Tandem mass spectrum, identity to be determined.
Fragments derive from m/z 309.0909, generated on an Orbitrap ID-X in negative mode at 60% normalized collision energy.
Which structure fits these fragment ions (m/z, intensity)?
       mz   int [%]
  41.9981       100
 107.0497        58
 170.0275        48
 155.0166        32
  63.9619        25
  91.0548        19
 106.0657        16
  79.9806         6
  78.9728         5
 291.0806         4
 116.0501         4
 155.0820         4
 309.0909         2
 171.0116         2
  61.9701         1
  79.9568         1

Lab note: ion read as [M-H]-, so M = 309.0909 + 1.0073 = 310.0982 Da.
Formula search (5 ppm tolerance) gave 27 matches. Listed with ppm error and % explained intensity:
C9H19ClN6O2S +1.0 ppm, 97%
C8H19N6O3PS +1.5 ppm, 99%
C14H18N2O4S -1.8 ppm, 99%
C12H12F2N6O2 -2.6 ppm, 88%
C13H16FN4O2P -4.2 ppm, 63%
Tied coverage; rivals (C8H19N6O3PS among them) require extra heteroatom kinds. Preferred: C14H18N2O4S, -1.8 ppm, RDBE 7.
Explaining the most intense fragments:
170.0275 C7H8NO2S-, loss of C7H9NO2
155.0166 C7H7O2S-, loss of C7H10N2O2
91.0548 C7H7-, loss of C7H10N2O4S
79.9806 H2NO2S-, loss of C14H15NO2
78.9728 HNO2S-, loss of C14H16NO2
63.9619 O2S-, loss of C14H17N2O2
41.9981 CNO-, loss of C13H17NO3S; cyanate
Substructures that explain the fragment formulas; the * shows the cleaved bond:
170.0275 *NS(=O)(=O)c1ccccc1C
155.0166 *S(=O)(=O)c1ccccc1C
91.0548 *c1ccccc1C
79.9806 *NS(*)(=O)=O
Correct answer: Cc1ccccc1S(=O)(=O)NC(=O)C1CCN(C)C(=O)C1 with formula C14H18N2O4S
